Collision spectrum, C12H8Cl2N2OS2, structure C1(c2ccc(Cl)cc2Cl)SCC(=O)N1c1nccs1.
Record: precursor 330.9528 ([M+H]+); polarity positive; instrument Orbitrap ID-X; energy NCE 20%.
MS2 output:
126.9956 11
184.9835 5
256.9700 100
330.9529 45
